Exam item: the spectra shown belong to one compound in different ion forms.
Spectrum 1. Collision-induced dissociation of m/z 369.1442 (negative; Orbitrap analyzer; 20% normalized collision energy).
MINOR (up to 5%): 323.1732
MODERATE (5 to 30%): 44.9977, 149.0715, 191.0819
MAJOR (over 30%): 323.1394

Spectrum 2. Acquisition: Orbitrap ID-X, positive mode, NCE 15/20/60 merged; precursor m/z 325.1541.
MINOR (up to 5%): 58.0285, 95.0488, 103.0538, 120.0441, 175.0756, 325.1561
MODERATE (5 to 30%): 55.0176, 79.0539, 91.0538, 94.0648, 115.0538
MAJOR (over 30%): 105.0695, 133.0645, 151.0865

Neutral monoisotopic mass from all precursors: 324.1460 from 369.1442 as [M+HCOO]-; 324.1468 from 325.1541 as [M+H]+.
{"formula": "C19H20N2O3", "fragments": "from the [M+HCOO]- precursor, 323.1394 C19H19N2O3-, 191.0819 C10H11N2O2-, 149.0715 C8H9N2O-", "smiles": "CNC(=O)c1cccc(NC(=O)CC2OCCc3ccccc32)c1"}
